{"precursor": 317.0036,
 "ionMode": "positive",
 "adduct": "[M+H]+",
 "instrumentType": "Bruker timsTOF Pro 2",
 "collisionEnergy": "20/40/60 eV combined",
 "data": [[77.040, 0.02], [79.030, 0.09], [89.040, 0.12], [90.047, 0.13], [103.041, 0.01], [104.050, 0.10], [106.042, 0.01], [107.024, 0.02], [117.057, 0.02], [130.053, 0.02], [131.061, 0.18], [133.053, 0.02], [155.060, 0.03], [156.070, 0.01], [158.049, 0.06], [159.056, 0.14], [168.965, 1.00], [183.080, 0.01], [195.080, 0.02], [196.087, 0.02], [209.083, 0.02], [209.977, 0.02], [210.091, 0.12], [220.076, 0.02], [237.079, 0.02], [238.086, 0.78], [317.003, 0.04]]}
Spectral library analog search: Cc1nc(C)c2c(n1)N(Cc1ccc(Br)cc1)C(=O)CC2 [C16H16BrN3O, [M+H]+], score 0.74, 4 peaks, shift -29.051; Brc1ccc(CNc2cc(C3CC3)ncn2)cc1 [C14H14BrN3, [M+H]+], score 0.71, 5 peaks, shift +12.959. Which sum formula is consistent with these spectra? C13H9BrN4O. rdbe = 11. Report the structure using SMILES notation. Brc1cccc(Cc2noc(-c3cnccn3)n2)c1.
